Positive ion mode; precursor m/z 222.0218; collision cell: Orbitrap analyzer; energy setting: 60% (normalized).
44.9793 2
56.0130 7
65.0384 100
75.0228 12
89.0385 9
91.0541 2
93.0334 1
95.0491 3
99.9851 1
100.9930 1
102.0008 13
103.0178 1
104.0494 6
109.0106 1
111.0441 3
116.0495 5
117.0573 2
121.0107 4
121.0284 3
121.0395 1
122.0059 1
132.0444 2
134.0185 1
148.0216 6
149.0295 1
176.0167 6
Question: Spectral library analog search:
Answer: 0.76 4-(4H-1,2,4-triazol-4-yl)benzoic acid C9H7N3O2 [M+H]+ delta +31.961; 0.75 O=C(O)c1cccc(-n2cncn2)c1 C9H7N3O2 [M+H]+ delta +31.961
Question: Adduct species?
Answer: [M+H]+
Question: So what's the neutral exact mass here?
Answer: 221.0147
Question: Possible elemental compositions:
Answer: C8H9F2NS2 (+0.3 ppm), C10H7NO3S (-0.6 ppm), C5H8ClN5OS (+3.2 ppm), C5H10F3NOS2 (-4.8 ppm); 7 CHNOPSFCl formulas within 5 ppm
Question: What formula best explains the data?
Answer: C10H7NO3S
Question: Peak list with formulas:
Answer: 176.0167 C9H6NOS+, 148.0216 C8H6NS+, 121.0284 C7H5O2+, 102.0008 C3H4NOS+, 95.0491 C6H7O+, 89.0385 C7H5+, 75.0228 C6H3+, 65.0384 C5H5+
Question: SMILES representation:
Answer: O=C(O)c1cccc(Oc2nccs2)c1
